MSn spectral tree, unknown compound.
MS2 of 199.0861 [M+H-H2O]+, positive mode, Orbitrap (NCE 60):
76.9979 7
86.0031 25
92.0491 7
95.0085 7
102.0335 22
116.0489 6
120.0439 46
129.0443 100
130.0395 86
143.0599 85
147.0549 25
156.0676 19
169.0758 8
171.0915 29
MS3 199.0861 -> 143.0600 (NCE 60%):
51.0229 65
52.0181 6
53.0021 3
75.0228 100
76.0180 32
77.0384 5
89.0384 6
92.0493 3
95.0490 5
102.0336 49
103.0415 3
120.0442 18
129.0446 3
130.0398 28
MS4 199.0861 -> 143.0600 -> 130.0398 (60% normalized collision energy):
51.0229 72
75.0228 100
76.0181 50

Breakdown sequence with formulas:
C12H11N2O+ -(C3H4O)-> C9H7N2+
FORMULA: C12H12N2O2
SMILES: c12ccccc1ncc(CC(C)C(=O)O)n2
